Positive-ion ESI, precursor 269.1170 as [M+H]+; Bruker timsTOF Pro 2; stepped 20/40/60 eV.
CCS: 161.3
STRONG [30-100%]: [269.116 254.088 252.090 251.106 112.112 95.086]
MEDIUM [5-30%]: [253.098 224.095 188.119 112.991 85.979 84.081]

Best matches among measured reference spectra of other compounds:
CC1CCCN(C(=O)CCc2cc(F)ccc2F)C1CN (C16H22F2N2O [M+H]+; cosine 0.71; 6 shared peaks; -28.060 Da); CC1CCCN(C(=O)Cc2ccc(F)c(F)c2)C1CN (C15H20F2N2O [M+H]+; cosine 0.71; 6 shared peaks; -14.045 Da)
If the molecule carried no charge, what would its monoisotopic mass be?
268.1091
Which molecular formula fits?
C12H17ClN4O
Fragment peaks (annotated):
253.098 C12H16ClN3O+, 252.090 C12H15ClN3O+, 251.106 C12H16ClN4+, 224.095 C11H15ClN3+, 112.991 C4H2ClN2+, 112.112 C7H14N+, 95.086 C7H11+, 84.081 C5H10N+
Putative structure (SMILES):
CC(N)C1CCCCN1C(=O)c1ncncc1Cl
Library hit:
1-[1-(5-chloropyrimidine-4-carbonyl)piperidin-2-yl]ethan-1-amine
